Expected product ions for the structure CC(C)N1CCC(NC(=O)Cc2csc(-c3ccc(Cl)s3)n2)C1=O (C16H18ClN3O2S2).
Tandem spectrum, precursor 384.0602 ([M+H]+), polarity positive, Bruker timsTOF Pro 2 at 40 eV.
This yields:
70.9958;21
72.0815;132
84.0450;65
98.9908;32
112.0766;28
126.0922;44
127.0998;42
143.1190;500
178.9868;29
213.9553;795
241.9502;999
324.0028;26
Collision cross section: 184.0
